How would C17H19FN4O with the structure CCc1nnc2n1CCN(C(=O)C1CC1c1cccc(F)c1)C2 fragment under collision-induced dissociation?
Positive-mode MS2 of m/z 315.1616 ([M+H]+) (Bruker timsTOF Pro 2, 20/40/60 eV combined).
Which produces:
BEGIN PEAKS
315.162, int 100 = C17H20FN4O+
145.046, int 39 = C10H6F+
135.061, int 28 = C9H8F+
153.114, int 23
115.055, int 22 = C9H7+
163.056, int 14 = C10H8FO+
109.046, int 13 = C7H6F+
110.072, int 12 = C5H8N3+
133.045, int 12 = C9H6F+
125.039, int 6 = C10H5+
173.052, int 3
98.072, int 2 = C4H8N3+
END PEAKS
